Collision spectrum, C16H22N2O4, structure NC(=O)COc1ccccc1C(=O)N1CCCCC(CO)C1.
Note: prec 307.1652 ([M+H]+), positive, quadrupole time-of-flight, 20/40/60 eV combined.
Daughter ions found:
HIGH, 30-100%: 121.0288 [C7H5O2+]	307.1667 [C16H23N2O4+]
MID, 5-30%: 178.0510 [C9H8NO3+]	130.1231 [C7H16NO+]	150.0561 [C8H8NO2+]	93.0335 [C6H5O+]
LOW, 0-5%: 112.1120 [C7H14N+]	289.1571 [C16H21N2O3+]	142.1230 [C8H16NO+]	65.0386 [C5H5+]	262.1461 [C15H20NO3+]
